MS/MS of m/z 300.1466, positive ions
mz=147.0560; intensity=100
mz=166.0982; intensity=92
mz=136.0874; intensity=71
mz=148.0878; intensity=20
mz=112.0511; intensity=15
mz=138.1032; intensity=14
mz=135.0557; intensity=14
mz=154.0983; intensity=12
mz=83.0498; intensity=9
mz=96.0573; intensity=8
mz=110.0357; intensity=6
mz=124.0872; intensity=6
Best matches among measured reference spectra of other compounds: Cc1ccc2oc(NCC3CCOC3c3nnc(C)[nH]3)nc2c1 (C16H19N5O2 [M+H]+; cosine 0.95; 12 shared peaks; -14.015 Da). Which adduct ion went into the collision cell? [M+H]+. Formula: C15H17N5O2. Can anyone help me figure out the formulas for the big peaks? 166.0982 C8H12N3O+; 154.0983 C7H12N3O+; 148.0878 C8H10N3+; 147.0560 C8H7N2O+; 138.1032 C7H12N3+; 136.0874 C7H10N3+; 135.0557 C7H7N2O+; 112.0511 C4H6N3O+. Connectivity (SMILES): Cc1nnc(C2OCCC2CNc2nc3ccccc3o2)[nH]1. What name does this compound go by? N-{[(2S,3S)-2-(5-methyl-4H-1,2,4-triazol-3-yl)oxolan-3-yl]methyl}-1,3-benzoxazol-2-amine. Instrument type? Bruker timsTOF Pro 2. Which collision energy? 40 eV. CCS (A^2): 165.0.
